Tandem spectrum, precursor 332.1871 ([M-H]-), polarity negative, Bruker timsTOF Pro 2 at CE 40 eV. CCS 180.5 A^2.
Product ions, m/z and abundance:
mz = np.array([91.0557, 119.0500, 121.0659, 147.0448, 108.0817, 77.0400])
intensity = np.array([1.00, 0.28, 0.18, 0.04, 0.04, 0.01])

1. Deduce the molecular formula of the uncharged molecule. C19H27NO4
2. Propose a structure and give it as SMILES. CCOC1CC(NC(=O)Cc2ccccc2CO)C12CCOCC2
